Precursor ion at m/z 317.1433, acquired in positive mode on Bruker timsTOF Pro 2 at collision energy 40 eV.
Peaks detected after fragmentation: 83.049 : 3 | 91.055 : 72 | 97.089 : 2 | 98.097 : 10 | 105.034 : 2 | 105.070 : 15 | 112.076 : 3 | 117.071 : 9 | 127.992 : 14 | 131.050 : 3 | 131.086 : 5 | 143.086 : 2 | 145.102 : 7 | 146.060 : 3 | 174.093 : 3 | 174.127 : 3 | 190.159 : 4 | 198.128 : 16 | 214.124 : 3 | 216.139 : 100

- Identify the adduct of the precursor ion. [M+H]+
- What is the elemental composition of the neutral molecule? C16H20N4OS
- Inferred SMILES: CC1(C)CCN(C(=O)Nc2nncs2)CC1c1ccccc1
- Library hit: 4,4-dimethyl-3-phenyl-N-(1,3,4-thiadiazol-2-yl)piperidine-1-carboxamide
